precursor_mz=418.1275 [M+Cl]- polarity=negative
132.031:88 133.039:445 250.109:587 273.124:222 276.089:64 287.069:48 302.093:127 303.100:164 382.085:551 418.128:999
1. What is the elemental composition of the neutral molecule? C19H21N5O4
2. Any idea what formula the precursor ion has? C19H21ClN5O4-
3. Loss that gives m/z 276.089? C4H11ClO3
4. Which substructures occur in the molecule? alcohol; benzene ring; imidazole; pyrimidine
5. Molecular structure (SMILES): OCC1OC(n2cnc3c(NC4CCc5ccccc54)ncnc32)C(O)C1O
6. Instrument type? Orbitrap ID-X, MSn scans merged into one pseudo-MS2
7. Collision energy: stepped or merged NCE 15/20/40/60
